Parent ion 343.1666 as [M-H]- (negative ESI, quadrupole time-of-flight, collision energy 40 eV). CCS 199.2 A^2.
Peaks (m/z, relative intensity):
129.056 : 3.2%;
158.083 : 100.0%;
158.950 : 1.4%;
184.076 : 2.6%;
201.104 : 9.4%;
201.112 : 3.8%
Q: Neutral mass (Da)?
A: 344.1736
Q: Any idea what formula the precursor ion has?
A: C19H23N2O4-
Q: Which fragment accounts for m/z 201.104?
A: C12H13N2O-
Q: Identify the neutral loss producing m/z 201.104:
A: C7H10O3
Q: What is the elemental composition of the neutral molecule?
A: C19H24N2O4
Q: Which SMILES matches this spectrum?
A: CCc1cccc2c(CC(=O)NCC3(C(=O)O)CCOCC3)c[nH]c12
